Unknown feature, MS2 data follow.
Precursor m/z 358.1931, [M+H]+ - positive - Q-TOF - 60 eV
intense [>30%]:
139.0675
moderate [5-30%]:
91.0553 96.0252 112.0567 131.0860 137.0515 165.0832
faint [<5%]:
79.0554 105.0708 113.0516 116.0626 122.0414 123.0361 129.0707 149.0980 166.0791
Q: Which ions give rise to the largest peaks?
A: 166.0791 C8H9FN3+; 165.0832 C9H10FN2+; 139.0675 C7H8FN2+; 137.0515 C7H6FN2+; 131.0860 C10H11+; 113.0516 C5H6FN2+; 96.0252 C5H3FN+
Q: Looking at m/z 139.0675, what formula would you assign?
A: C7H8FN2+
Q: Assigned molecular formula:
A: C20H24FN3O2
Q: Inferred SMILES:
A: c1(N2CCN(C(=O)C(C)(O)C(C)c3ccccc3)CC2)ccc(F)cn1
